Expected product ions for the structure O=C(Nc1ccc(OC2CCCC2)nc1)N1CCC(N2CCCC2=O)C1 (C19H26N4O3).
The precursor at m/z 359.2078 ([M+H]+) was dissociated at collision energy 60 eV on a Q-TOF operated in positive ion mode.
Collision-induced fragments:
[137.035, 100] (C6H5N2O2+) | [119.024, 82] (C6H3N2O+) | [138.092, 35] (C8H12NO+) | [125.072, 32] (C6H9N2O+) | [110.097, 25] (C7H12N+) | [181.098, 24] (C9H13N2O2+) | [97.040, 22] (C4H5N2O+) | [86.061, 21] (C4H8NO+) | [155.118, 19] (C8H15N2O+) | [153.066, 16] (C7H9N2O2+) | [95.086, 14] (C7H11+) | [96.045, 13] (C5H6NO+) | [126.092, 13] (C7H12NO+) | [70.066, 12] (C4H8N+) | [91.030, 10] (C5H3N2+) | [127.088, 8] (C6H11N2O+) | [69.034, 8] (C4H5O+) | [120.081, 8] (C8H10N+) | [98.061, 6] (C5H8NO+) | [93.070, 6] (C7H9+)
CCS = 194.6
